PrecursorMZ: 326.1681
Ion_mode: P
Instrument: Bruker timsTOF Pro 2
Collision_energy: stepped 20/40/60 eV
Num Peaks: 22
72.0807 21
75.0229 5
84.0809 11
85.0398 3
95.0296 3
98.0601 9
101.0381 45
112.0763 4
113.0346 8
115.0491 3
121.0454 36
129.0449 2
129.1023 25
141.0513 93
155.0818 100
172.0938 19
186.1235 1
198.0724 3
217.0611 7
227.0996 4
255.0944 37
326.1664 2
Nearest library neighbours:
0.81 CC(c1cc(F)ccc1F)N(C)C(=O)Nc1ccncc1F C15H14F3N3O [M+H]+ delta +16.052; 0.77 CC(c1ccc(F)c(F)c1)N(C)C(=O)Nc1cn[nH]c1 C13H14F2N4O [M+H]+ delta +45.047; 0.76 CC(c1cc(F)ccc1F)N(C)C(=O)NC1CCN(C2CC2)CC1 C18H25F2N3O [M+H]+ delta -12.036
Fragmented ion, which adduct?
[M+H]+
Neutral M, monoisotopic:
325.1602
Which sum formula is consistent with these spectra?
C16H21F2N3O2
Peak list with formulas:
255.0944 C12H13F2N2O2+; 172.0938 C9H12F2N+; 155.0818 C7H11N2O2+; 141.0513 C8H7F2+; 129.1023 C6H13N2O+; 101.0381 C8H5+; 84.0809 C5H10N+; 72.0807 C4H10N+
Substructures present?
amide, urea, benzene ring, pyrrolidine, aryl fluoride
Putative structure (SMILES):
CC(c1cc(F)ccc1F)N(C)C(=O)NCC(=O)N1CCCC1
